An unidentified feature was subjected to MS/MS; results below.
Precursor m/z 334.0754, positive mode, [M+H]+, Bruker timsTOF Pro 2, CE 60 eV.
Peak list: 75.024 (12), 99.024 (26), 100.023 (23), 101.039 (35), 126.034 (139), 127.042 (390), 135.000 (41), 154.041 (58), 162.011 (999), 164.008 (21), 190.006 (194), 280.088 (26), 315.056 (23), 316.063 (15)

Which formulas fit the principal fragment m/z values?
190.006 C10H5ClNO+; 162.011 C9H5ClN+; 127.042 C9H5N+
Provide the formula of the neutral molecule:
C19H12ClN3O
Groups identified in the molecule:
amide; benzene ring; pyridine; aryl chloride
Give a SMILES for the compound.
c1(Cl)cc(C(=O)Nc2cccc3cccnc23)c2ncccc2c1
